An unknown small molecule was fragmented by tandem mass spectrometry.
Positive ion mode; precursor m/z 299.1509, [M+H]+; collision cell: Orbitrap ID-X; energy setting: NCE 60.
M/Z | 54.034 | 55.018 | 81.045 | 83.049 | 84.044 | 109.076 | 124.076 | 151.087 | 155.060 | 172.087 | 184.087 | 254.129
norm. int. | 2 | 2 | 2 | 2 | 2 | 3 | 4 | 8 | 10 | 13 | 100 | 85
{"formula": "C16H18N4O2", "smiles": "NC(=O)C1(O)CCN(c2ccnc(-c3ccccc3)n2)CC1"}
